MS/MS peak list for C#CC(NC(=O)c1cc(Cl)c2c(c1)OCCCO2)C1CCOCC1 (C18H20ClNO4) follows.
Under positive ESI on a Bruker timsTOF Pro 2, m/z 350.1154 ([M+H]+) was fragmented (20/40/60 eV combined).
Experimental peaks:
0-5%: 91.0543 [C7H7+]	127.0313 [C7H8Cl+]	140.9740 [C6H2ClO2+]	142.9901 [C6H4ClO2+]
5-30%: 98.9996 [C5H4Cl+]	154.9900 [C7H4ClO2+]	170.9850 [C7H4ClO3+]	182.9852 [C8H4ClO3+]	350.1160 [C18H21ClNO4+]
30-100%: 211.0165 [C10H8ClO3+]
CCS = 183.1
